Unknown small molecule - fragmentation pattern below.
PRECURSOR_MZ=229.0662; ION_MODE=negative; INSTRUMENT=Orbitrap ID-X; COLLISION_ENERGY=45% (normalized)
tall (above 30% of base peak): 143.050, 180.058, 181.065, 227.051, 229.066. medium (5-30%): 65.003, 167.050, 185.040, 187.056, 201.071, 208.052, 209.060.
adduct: [M-H]-
neutral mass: 230.0743
precursor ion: C14H10FO2-
fragments: 209.060 C14H9O2-; 201.071 C13H10FO-; 181.065 C13H9O-
neutral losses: FH (hydrogen fluoride) to 209.060; CO (carbon monoxide) to 201.071
formula: C14H11FO2
rdbe: 9
groups: phenol, benzene ring, aryl fluoride
smiles: Oc1ccc(C=Cc2cc(O)cc(F)c2)cc1
